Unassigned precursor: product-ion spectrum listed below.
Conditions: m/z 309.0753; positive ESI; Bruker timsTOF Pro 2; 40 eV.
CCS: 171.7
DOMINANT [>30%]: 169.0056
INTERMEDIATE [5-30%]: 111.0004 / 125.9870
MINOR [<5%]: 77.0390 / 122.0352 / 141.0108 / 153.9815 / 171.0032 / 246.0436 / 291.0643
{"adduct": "[M+H]+", "formula": "C13H13ClN4O3", "smiles": "COc1cc(Cl)ccc1C(=O)Nc1ccn(CC(N)=O)n1"}
